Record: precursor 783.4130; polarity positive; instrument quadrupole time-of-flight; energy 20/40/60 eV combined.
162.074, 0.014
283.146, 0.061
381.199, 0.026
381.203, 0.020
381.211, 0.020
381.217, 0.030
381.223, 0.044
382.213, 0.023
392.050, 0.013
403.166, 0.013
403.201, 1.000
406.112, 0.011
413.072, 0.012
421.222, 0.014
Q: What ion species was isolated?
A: [2M+Na]+
Q: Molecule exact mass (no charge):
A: 380.2100
Q: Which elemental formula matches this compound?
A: C23H28N2O3
Q: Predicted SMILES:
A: COCC(Nc1ccc2c(c1)N(C(=O)Cc1cccc(OC)c1)CC2)C1CC1
